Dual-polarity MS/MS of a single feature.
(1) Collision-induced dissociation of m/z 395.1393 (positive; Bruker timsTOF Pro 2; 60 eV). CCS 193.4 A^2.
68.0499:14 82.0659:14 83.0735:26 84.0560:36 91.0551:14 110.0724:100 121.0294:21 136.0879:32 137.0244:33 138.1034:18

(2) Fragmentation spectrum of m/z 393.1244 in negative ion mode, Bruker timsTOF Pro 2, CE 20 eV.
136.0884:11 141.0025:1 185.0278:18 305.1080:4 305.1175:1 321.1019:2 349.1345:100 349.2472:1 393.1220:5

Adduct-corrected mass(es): 394.1320 from 395.1393 as [M+H]+, 394.1317 from 393.1244 as [M-H]-.
Q: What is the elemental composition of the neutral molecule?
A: C17H22N4O5S
Q: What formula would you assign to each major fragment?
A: from the [M+H]+ precursor, 137.0244 C7H5O3+, 136.0879 C7H10N3+, 110.0724 C5H8N3+, 84.0560 C3H6N3+, 83.0735 C5H9N+
Q: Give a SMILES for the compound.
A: CCOc1ccc(S(=O)(=O)N2CCCC(c3nncn3C)C2)cc1C(=O)O
